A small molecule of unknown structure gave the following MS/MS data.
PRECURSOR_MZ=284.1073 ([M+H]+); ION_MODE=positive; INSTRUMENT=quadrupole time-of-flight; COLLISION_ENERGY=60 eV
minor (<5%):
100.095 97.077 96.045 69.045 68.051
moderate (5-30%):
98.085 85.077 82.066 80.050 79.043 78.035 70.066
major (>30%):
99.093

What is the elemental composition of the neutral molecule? C12H17N3O3S
Structural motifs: amide; sulfonamide; pyridine
Suggested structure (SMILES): C1CCN(S(=O)(=O)c2cccnc2)CCN1C(C)=O
